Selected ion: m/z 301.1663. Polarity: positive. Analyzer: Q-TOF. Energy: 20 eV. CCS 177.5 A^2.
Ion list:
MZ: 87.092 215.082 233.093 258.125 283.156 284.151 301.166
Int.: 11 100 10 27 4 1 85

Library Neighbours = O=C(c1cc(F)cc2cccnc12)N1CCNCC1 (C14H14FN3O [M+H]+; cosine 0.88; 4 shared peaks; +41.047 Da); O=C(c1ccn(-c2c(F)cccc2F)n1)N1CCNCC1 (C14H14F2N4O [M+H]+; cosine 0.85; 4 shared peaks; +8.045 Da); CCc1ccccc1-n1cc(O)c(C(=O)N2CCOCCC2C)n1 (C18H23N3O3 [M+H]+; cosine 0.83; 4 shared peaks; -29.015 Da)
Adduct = [M+H]+
Neutral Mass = 300.1586
Formula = C16H20N4O2
Fragments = 283.156 C16H19N4O+; 258.125 C14H16N3O2+; 215.082 C12H11N2O2+; 87.092 C4H11N2+
Smiles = Cc1[nH]c(-c2cccc(OC)c2)nc1C(=O)N1CCNCC1
Name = 1-[2-(3-methoxyphenyl)-5-methyl-1H-imidazole-4-carbonyl]piperazine
